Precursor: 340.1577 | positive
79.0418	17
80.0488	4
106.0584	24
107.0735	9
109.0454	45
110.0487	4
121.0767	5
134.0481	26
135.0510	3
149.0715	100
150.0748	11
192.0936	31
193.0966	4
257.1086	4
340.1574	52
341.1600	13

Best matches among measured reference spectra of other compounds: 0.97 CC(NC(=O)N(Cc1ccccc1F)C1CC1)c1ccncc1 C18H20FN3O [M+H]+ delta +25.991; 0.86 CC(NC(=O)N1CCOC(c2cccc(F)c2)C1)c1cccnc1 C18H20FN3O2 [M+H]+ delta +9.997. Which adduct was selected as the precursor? [M+H]+. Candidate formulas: C20H22ClN3 (+0.6 ppm), C16H23FN3O2P (-2.3 ppm), C18H18FN5O (+2.6 ppm), C18H26FNS2 (+4.0 ppm); 42 CHNOPSFCl formulas within 10 ppm. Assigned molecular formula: C18H18FN5O. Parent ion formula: C18H19FN5O+. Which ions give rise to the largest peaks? 192.0936 C10H11FN3+; 149.0715 C8H9N2O+; 109.0454 C7H6F+. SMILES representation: CC(NC(=O)Nc1ccnn1Cc1ccccc1F)c1ccncc1. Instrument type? Bruker timsTOF Pro 2. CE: 20/40/60 eV combined. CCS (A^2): 180.3.
